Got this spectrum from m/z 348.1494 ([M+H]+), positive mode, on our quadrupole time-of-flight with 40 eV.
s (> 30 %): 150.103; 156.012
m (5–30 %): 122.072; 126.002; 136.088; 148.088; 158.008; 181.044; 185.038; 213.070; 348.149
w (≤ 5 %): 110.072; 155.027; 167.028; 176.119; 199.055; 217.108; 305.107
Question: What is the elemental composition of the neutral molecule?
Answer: C16H21N5O2S
Question: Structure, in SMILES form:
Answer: COCc1nc(C(=O)N2CCCN(c3ccc(C)nn3)CC2)cs1
